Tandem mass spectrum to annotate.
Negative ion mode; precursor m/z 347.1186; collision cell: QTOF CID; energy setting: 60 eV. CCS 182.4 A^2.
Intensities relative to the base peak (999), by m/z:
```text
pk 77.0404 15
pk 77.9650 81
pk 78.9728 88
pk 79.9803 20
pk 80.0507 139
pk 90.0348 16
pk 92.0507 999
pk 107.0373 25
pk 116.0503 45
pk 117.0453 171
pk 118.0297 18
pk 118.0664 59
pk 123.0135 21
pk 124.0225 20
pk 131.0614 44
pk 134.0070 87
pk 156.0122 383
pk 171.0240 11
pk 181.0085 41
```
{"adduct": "[M-H]-", "neutral_mass": "348.1256", "fragments": "156.0122 C6H6NO2S-, 117.0453 C7H5N2-, 92.0507 C6H6N-", "formula": "C16H20N4O3S", "rdbe": "9", "smiles": "Cn1cccc1C(=O)N1CCN(c2ccccc2S(N)(=O)=O)CC1"}
